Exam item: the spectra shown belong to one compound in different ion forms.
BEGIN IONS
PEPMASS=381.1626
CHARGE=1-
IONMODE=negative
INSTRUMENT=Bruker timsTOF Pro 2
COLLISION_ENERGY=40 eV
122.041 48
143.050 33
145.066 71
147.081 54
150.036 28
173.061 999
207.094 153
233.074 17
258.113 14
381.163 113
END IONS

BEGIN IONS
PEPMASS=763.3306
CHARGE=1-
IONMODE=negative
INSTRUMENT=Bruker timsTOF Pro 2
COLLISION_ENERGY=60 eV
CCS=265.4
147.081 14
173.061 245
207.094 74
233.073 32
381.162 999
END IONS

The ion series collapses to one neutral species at 382.1699 from 381.1626 as [M-H]-; 382.1689 from 763.3306 as [2M-H]-.
formula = C22H23FN2O3
fragments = from the [M-H]- precursor, 207.094 C11H12FN2O-, 173.061 C11H9O2-, 147.081 C10H11O-, 145.066 C10H9O-, 122.041 C7H5FN-
smiles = C1Cc2c(O)cccc2C(C(=O)N2CCN(Cc3cccc(F)c3)C(=O)C2)C1
